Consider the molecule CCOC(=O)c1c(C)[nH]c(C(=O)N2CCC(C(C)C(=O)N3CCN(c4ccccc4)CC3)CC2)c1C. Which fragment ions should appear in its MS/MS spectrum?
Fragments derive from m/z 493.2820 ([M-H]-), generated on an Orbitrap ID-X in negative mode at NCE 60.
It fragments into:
ions <- data.frame(mz_array = c(493.2812, 421.2599, 331.1652, 302.1864, 275.1395, 259.1440, 235.1077, 231.1491, 209.0921, 203.1181, 181.1336, 166.0865, 163.0868, 161.1076, 138.0917, 137.0713, 118.0655, 94.0656, 92.0499, 41.9980),
  intensity_array = c(17, 9, 24, 5, 5, 22, 100, 19, 28, 7, 19, 19, 72, 60, 11, 26, 41, 10, 11, 5))
